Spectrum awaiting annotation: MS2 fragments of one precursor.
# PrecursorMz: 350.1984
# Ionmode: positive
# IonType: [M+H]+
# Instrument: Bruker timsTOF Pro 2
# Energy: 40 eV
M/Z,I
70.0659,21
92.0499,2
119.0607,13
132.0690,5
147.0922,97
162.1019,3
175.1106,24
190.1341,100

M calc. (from [M+H]+): 350.1984 - 1.0073 = 349.1911 Da
formula_candidates=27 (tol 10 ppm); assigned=C20H23N5O; error=+2.5 ppm; rdbe=12
With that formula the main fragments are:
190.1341 C11H16N3+, loss of C9H8N2O
147.0922 C9H11N2+, loss of C11H13N3O
132.0690 C8H8N2+, loss of C12H16N3O
119.0607 C7H7N2+, loss of C13H17N3O
70.0659 C4H8N+, loss of C16H16N4O
Likely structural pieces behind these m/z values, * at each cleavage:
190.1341 *CN1CCN(c2cnccc2C)CC1
Note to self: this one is Cc1ccncc1N1CCN(Cc2nc3ccccc3c(=O)n2C)CC1, C20H23N5O.
